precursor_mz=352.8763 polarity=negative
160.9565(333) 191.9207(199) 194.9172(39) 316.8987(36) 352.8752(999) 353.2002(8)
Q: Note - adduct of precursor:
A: [M-H]-
Q: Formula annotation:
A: C12H6Cl4O2S
Q: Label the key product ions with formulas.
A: 316.8987 C12H4Cl3O2S-; 191.9207 C6H2Cl2OS-; 160.9565 C6H3Cl2O-
Q: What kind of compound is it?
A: Organosulfur compounds > Thioethers > Aryl thioethers
Q: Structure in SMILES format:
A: Oc1c(Cl)cc(Cl)cc1Sc1cc(Cl)cc(Cl)c1O
Q: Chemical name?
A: bithionol
Q: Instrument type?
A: Orbitrap ID-X
Q: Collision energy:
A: 20% (normalized)
